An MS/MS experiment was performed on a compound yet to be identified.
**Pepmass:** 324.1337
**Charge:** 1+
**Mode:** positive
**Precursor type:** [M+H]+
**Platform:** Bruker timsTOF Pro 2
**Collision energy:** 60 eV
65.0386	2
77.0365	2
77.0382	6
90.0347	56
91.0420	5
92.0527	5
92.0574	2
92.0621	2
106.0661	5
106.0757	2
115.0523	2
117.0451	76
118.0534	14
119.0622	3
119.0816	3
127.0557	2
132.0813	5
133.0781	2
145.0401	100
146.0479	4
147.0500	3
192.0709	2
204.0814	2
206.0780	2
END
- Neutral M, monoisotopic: 323.1270
- Formula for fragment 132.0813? C9H10N+
- Loss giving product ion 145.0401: C10H13NO2
- So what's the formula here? C18H17N3O3
- Write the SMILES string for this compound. CC(Cc1ccc(NC(=O)c2ccc3[nH]ncc3c2)cc1)C(=O)O
- Chemical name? 3-[4-(1H-indazole-5-amido)phenyl]-2-methylpropanoic acid
